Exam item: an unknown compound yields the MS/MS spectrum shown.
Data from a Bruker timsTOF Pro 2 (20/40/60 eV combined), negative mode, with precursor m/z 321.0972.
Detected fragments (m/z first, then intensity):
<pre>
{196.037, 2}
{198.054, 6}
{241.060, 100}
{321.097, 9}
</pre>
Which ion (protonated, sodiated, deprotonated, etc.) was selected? [M-H]-. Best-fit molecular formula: C15H13F3N4O. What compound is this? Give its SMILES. Cn1c(C(=O)NCc2ncc[nH]2)cc2cc(C(F)(F)F)ccc21.
